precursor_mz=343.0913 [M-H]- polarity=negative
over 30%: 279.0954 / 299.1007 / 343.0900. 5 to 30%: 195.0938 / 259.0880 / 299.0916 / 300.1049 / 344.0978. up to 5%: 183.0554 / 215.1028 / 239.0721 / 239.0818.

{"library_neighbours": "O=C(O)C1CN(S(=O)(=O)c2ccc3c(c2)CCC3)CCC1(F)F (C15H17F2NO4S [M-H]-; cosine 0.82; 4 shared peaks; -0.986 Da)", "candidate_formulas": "C15H15F3N2O4 (+0.5 ppm), C12H19ClF6O2 (+2.3 ppm), C12H17ClN6O4 (-4.1 ppm), C14H13FN8S (+5.2 ppm), C10H18F2N4O5S (+5.8 ppm); 95 CHNOPSFCl formulas within 10 ppm", "formula": "C15H15F3N2O4", "fragments": "299.1007 C14H14F3N2O2-, 279.0954 C14H13F2N2O2-, 259.0880 C14H12FN2O2-, 239.0818 C14H11N2O2-", "smiles": "O=C(O)c1ccc(C(=O)NC2CCCN(CC(F)(F)F)C2=O)cc1", "instrument": "Bruker timsTOF Pro 2", "collision_energy": "20 eV", "ccs": "206.1"}
